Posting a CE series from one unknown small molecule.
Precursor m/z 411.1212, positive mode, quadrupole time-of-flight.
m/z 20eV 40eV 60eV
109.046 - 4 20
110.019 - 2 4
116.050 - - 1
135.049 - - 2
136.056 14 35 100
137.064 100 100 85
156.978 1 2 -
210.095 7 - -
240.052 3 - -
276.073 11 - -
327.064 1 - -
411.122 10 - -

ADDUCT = [M+H]+
FRAGMENTS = 276.073 C11H18NO3S2+, 136.056 C8H7FN+, 109.046 C7H6F+
FORMULA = C19H23FN2O3S2
NAME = N-(2-{5-[(5-fluoro-2,3-dihydro-1H-indol-1-yl)sulfonyl]thiophen-2-yl}ethyl)-2,2-dimethylpropanamide
SMILES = CC(C)(C)C(=O)NCCc1ccc(S(=O)(=O)N2CCc3cc(F)ccc32)s1
